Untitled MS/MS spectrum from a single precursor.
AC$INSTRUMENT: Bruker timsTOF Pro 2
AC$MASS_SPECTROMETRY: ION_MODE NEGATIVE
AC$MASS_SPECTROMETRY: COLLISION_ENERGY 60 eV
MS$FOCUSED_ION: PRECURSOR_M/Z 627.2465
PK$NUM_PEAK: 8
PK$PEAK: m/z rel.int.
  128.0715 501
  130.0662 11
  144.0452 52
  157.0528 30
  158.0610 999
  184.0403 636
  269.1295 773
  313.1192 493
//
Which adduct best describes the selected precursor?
[2M-H]-
Formula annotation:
C17H18N2O4
Substructures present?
carboxylic acid, amide, benzene ring, pyridine, piperidine
What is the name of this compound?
1-[2-(4-oxo-1,4-dihydroquinolin-1-yl)acetyl]piperidine-3-carboxylic acid
Resolved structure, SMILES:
O=C(O)C1CCCN(C(=O)Cn2ccc(=O)c3ccccc32)C1
